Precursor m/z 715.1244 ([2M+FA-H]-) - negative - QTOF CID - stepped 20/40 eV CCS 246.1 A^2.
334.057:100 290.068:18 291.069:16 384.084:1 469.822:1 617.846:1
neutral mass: 335.0639
formula: C13H15F2NO5S
fragments: 334.057 C13H14F2NO5S-
